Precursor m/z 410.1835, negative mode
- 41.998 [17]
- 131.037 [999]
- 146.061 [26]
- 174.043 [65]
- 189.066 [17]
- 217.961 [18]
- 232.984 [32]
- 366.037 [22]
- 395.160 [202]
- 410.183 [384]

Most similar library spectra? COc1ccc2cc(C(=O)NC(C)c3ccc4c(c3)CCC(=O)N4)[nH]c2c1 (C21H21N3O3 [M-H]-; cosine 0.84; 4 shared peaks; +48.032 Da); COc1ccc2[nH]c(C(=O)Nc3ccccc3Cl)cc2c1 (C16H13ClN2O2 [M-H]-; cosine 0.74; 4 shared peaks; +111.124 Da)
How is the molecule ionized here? [M-H]-
Monoisotopic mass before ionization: 411.1907
Q: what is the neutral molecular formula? C21H25N5O4
What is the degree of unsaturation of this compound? 12
What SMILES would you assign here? COc1ccc2cc(C(=O)NC3CCN(c4cn(C)c(=O)n(C)c4=O)CC3)[nH]c2c1
Which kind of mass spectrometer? Orbitrap ID-X, MSn scans merged into one pseudo-MS2
Energy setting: stepped or merged NCE 20/40/45/60
